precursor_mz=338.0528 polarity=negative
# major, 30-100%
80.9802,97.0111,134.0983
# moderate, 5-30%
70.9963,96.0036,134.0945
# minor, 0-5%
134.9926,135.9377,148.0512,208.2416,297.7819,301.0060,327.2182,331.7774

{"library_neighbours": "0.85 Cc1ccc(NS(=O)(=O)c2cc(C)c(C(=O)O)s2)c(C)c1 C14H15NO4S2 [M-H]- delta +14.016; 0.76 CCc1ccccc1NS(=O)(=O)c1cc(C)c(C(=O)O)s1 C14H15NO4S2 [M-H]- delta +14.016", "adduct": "[M-H]-", "candidate_formulas": "C15H17NO4S2 (+0.5 ppm), C10H10ClN9O3 (+1.7 ppm), C11H15ClFN3O6 (-9.6 ppm); 93 CHNOPSFCl formulas within 10 ppm", "formula": "C15H17NO4S2", "smiles": "Cc1cc(S(=O)(=O)N(C)c2cccc(C)c2C)sc1C(=O)O", "instrument": "Bruker timsTOF Pro 2", "collision_energy": "60 eV", "ccs": "250.6"}
